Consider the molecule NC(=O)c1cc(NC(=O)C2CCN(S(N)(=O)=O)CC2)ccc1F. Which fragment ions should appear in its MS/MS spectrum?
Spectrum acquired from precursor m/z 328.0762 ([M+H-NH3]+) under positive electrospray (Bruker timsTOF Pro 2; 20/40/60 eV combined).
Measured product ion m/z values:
82.0655 (1.00); 328.0769 (0.78); 300.0824 (0.57); 246.0348 (0.52); 133.0400 (0.38); 105.0455 (0.36); 217.0087 (0.24); 153.0464 (0.20); 219.0942 (0.17); 84.0808 (0.12); 167.0621 (0.12); 80.0501 (0.11); 234.0348 (0.09); 138.0354 (0.08); 191.0975 (0.07); 98.0404 (0.07)
Ion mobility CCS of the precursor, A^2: 170.1
